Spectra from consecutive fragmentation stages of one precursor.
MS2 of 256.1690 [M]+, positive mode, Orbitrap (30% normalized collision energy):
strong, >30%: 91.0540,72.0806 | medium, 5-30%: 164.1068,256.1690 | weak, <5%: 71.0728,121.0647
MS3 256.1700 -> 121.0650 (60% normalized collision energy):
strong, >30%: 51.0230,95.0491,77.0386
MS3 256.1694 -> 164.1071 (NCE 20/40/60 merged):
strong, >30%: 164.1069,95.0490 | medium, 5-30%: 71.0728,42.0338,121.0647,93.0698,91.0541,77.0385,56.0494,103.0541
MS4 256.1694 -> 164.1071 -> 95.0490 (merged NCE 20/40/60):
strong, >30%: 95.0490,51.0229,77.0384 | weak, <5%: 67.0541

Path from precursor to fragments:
C17H22NO+ -(C9H13N)-> C8H9O+
C17H22NO+ -(C7H8)-> C10H14NO+ -(C4H7N)-> C6H7O+
{"formula": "C17H22NO+", "smiles": "c1ccccc1C[N+](C)(C)CCOc1ccccc1", "name": "Bephenium"}
